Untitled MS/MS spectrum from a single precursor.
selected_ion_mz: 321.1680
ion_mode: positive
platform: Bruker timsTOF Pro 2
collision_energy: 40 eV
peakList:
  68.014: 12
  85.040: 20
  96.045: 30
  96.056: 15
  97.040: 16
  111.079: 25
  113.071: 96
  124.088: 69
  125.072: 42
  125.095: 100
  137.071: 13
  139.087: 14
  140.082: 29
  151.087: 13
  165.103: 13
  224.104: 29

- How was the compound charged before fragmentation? [M+H]+
- Predicted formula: C14H20N6O3
- Canonical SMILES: CCn1cc(OC2COCC2NC(=O)c2cnnn2CC)cn1
- What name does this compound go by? 1-ethyl-N-[(3S,4S)-4-[(1-ethyl-1H-pyrazol-4-yl)oxy]oxolan-3-yl]-1H-1,2,3-triazole-5-carboxamide
